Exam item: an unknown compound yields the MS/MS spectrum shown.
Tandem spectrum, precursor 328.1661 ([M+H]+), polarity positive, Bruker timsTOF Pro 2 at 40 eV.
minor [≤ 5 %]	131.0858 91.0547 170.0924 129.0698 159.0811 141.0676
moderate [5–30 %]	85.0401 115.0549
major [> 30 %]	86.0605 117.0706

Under [M+H]+, neutral M equals 328.1661 - 1.0073 = 327.1588 Da.
Mass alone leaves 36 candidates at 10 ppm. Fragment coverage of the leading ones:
C11H21N9OS -0.5 ppm, 100%
C18H21N3O3 +1.6 ppm, 100%
C15H22FN3O4 -1.9 ppm, 100%
C12H22N7O2P +4.8 ppm, 100%
C11H18FN9O2 +6.3 ppm, 100%
Fragment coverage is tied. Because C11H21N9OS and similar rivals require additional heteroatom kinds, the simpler C18H21N3O3 is chosen (+1.6 ppm; RDBE 10).
Fragment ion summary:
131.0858 C10H11+, loss of C8H11N3O3
117.0706 C9H9+, loss of C9H13N3O3
115.0549 C9H7+, loss of C9H15N3O3
91.0547 C7H7+, loss of C11H15N3O3; benzyl/tropylium
86.0605 C4H8NO+, loss of C14H14N2O2
85.0401 C3H5N2O+, loss of C15H17NO2
Bond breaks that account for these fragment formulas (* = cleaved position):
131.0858 *CCC=Cc1ccccc1
117.0706 *CC=Cc1ccccc1
115.0549 *CC=Cc1ccccc1
86.0605 *C1COCCN1*
It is 1-[3-(5-methyl-1,3,4-oxadiazol-2-yl)morpholin-4-yl]-5-phenylpent-4-en-1-one, C18H21N3O3; SMILES string Cc1nnc(C2COCCN2C(=O)CCC=Cc2ccccc2)o1.
